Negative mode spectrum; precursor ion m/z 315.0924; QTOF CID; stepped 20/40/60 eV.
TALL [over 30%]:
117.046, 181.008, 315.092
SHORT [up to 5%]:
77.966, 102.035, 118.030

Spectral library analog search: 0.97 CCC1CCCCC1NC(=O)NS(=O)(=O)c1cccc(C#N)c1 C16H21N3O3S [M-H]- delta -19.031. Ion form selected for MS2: [M-H]-. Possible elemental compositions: C15H16N4O2S (+0.9 ppm), C9H22Cl2N6S (-2.2 ppm), C16H17N2O3P (+6.3 ppm); 59 CHNOPSFCl formulas within 10 ppm. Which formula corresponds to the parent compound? C15H16N4O2S. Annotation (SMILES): N#Cc1cccc(S(=O)(=O)NCc2cnn3c2CCCC3)c1.
